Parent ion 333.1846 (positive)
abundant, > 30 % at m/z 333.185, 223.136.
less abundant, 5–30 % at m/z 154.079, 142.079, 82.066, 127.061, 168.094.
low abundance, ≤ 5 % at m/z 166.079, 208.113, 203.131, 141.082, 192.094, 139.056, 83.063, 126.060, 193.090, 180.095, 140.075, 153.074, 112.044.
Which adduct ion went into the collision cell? [M+H]+. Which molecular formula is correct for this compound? C16H21FN6O. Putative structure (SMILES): CCc1ncnc(N2CCN(C)C(c3nc(C4CC4)no3)C2)c1F. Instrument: Bruker timsTOF Pro 2. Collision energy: stepped 20/40/60 eV. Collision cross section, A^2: 173.6.
